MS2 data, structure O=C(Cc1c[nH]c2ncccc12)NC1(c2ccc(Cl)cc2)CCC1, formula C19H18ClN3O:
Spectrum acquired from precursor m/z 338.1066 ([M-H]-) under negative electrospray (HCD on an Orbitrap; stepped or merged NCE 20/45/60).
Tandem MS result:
BIG PEAKS [over 30%]: m/z 338.1059 [C19H17ClN3O-]
MID-SIZE PEAKS [5 to 30%]: m/z 131.0608 [C8H7N2-] 310.0745 [C17H13ClN3O-] 41.9980 [CNO-] 129.0452 [C8H5N2-] 180.0213 [C9H7ClNO-]
SMALL PEAKS [up to 5%]: m/z 111.0001 [C6H4Cl-] 40.0188 [C2H2N-] 152.0264 [C8H7ClN-] 147.0557
